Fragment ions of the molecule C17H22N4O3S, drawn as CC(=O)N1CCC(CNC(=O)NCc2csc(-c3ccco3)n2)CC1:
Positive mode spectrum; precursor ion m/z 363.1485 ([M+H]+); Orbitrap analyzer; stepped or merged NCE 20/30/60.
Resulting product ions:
TALL (>30%) | 70.9949, 164.0164 [C8H6NOS+], 181.0428 [C8H9N2OS+]
MEDIUM (5-30%) | 98.0963 [C6H12N+], 157.1334 [C8H17N2O+], 207.0223 [C9H7N2O2S+]
SHORT (<5%) | 44.9793, 136.0215 [C7H6NS+], 140.1069 [C8H14NO+], 141.1022 [C7H13N2O+], 363.1479 [C17H23N4O3S+]
